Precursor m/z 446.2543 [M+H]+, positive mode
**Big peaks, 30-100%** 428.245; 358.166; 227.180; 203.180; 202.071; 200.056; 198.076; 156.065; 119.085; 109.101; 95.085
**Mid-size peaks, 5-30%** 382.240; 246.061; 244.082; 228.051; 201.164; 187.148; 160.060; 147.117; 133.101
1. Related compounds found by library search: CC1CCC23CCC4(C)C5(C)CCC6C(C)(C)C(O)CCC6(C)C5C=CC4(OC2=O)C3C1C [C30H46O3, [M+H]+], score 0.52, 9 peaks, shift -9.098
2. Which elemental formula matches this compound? C25H35NO6
3. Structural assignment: CC=C(C)C1C=CC2CC(C)CC(C)C2C1C(O)=C1C(=O)NC(CC(C)(O)C(=O)O)C1=O
4. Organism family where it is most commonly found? Chaetomiaceae
5. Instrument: Orbitrap ID-X
6. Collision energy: NCE 30
